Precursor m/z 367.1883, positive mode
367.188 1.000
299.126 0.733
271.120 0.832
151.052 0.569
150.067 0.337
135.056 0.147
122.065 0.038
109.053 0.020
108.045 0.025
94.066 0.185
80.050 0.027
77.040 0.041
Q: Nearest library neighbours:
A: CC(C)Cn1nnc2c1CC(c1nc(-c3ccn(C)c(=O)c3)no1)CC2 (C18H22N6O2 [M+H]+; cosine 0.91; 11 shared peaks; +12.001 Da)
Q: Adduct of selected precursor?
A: [M+H]+
Q: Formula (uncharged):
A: C19H22N6O2
Q: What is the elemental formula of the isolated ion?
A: C19H23N6O2+
Q: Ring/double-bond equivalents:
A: 12
Q: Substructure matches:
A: pyridine
Q: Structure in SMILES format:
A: Cn1ccc(-c2noc(C3CCc4nnn(C5CCCC5)c4C3)n2)cc1=O
Q: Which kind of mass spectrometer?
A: Bruker timsTOF Pro 2
Q: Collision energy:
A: 20/40/60 eV combined
Q: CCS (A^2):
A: 190.4
